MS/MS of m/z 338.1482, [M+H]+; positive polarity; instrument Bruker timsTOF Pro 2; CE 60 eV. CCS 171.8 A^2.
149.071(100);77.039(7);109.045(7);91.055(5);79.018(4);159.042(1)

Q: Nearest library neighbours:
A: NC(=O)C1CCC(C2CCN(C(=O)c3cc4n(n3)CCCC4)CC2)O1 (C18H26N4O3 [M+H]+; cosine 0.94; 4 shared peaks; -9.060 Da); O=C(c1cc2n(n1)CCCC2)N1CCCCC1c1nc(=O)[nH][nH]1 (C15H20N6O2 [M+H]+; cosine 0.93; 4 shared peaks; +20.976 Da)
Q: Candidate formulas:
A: C12H24N3O6P (+1.9 ppm), C17H18F3N3O (+2.2 ppm), C16H29Cl2NS (+3.4 ppm), C10H21FN7O3P (-5.4 ppm), C11H21ClFN7O2 (-5.9 ppm); 48 CHNOPSFCl formulas within 10 ppm
Q: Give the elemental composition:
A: C17H18F3N3O
Q: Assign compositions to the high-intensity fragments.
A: 149.071 C8H9N2O+
Q: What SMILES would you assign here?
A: C(F)(F)(F)C(c1ccccc1)N(C)C(=O)c1cc2n(n1)CCCC2
Q: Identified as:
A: N-methyl-N-(2,2,2-trifluoro-1-phenylethyl)-4H,5H,6H,7H-pyrazolo[1,5-a]pyridine-2-carboxamide
